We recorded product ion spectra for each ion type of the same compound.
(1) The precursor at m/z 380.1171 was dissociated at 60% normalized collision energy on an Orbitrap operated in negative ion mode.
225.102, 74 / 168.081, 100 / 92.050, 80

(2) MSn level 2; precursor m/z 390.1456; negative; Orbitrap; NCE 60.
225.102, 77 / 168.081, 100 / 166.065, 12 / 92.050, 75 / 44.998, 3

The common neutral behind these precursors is 345.1477 from 380.1171 as [M+Cl]-, 345.1474 from 390.1456 as [M+HCOO]-.
State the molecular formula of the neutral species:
C21H19N3O2
Which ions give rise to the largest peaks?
from the [M+Cl]- precursor, 225.102 C14H13N2O-; 92.050 C6H6N-
Candidate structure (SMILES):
CN(C(=O)c1cccc(NC(=O)Nc2ccccc2)c1)c1ccccc1
